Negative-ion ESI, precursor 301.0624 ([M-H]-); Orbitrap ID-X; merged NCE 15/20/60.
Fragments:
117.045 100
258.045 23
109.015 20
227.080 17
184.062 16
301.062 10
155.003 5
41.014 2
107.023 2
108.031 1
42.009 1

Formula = C11H10N8OS
Smiles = O=C(CSc1nnnn1-c1ccccc1)Nc1ncn[nH]1
